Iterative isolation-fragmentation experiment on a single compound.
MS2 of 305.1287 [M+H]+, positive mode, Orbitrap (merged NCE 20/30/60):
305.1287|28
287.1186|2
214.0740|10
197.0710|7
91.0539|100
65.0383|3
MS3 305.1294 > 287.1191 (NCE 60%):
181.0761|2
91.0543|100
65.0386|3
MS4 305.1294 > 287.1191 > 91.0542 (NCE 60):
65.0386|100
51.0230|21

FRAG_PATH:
C19H17N2O2+ -(H2O)-> C19H15N2O+ -(C12H8N2O)-> C7H7+
formula: C19H16N2O2
smiles: c1ccc2c(c1)c(-c1ccc(CO)o1)nn2Cc1ccccc1
name: yc-1
